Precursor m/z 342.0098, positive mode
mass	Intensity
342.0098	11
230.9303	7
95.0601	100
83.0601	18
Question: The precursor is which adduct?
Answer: [M+H]+
Question: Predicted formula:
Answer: C12H12IN3O
Question: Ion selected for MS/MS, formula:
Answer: C12H13IN3O+
Question: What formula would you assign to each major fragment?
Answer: 230.9303 C7H4IO+, 95.0601 C5H7N2+, 83.0601 C4H7N2+
Question: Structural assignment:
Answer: Cn1cc(CNC(=O)c2cccc(I)c2)cn1
Question: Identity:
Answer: 3-iodo-N-[(1-methyl-1H-pyrazol-4-yl)methyl]benzamide
Question: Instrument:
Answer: Orbitrap ID-X
Question: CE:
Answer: NCE 30
